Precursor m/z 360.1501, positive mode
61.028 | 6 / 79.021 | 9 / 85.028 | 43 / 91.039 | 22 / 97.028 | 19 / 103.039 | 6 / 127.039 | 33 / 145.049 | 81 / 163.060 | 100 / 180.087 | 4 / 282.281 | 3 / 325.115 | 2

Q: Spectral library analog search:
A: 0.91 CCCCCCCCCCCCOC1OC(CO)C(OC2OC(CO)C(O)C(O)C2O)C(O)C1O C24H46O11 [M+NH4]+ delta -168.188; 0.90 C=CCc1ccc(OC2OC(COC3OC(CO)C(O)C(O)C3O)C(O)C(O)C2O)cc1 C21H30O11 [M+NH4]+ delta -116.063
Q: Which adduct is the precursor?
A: [M+NH4]+
Q: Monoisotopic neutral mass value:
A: 342.1162
Q: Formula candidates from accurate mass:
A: C12H22O11 (+0.2 ppm), C15H25Cl2FO3 (-0.6 ppm), C17H24ClO3P (+3.3 ppm), C11H17F3N4O5 (+3.4 ppm), C9H23ClN8S2 (-3.8 ppm); 36 CHNOPSFCl formulas within 5 ppm
Q: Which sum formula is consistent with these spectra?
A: C12H22O11
Q: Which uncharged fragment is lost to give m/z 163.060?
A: C6H15NO6
Q: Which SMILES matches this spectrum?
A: O=CC(O)C(O)C(O)C(O)COC1OC(CO)C(O)C(O)C1O
Q: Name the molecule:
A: Melibiose, pure
Q: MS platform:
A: Orbitrap ID-X
Q: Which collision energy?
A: NCE 15
